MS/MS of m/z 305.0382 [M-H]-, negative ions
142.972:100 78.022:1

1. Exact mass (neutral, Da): 306.0454
2. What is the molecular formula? C12H11ClN6S
3. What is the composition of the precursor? C12H10ClN6S-
4. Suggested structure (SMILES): Clc1ccc(SCCNc2ccc3nnnn3n2)cc1
5. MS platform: Orbitrap ID-X
6. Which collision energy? NCE 60
